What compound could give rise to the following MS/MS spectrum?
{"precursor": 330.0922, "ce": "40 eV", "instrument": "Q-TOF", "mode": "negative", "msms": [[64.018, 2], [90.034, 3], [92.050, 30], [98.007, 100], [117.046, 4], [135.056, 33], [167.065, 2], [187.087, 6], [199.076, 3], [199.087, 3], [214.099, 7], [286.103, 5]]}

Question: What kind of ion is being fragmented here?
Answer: [M-H]-
Question: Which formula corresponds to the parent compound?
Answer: C16H17N3O3S
Question: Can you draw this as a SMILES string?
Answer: Cc1cnc(C(NC(=O)c2ccc(C(=O)O)c(C)n2)C2CC2)s1
Question: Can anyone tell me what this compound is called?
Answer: 6-{[cyclopropyl(5-methyl-1,3-thiazol-2-yl)methyl]carbamoyl}-2-methylpyridine-3-carboxylic acid
